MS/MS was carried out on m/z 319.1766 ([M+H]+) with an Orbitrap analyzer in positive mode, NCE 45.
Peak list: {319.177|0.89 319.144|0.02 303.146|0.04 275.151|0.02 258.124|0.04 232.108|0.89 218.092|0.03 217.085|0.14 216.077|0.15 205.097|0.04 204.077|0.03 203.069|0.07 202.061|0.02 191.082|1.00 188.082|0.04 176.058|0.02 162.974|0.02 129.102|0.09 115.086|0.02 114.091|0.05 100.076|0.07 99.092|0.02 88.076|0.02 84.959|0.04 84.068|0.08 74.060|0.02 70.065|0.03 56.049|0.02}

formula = C16H22N4O3
smiles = COc1cc2ncnc(N3CCN(CCO)CC3)c2cc1OC
